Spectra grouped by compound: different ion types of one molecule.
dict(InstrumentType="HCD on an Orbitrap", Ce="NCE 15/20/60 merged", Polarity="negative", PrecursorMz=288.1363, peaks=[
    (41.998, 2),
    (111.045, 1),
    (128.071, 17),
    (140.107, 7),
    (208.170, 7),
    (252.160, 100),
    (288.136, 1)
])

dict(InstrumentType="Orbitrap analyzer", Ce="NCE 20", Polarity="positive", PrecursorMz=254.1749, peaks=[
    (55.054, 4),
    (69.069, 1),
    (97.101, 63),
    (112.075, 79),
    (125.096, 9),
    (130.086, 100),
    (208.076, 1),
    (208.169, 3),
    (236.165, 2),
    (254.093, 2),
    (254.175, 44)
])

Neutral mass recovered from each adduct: 253.1669 from 288.1363 as [M+Cl]-; 253.1676 from 254.1749 as [M+H]+.
Q: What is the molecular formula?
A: C14H23NO3
Q: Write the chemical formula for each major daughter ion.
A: from the [M+Cl]- precursor, 252.160 C14H22NO3-; 208.170 C13H22NO-; 140.107 C8H14NO-; 128.071 C6H10NO2-
Q: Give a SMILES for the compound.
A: O=C(O)C1CCC(NC(=O)C2CCCCCC2)C1
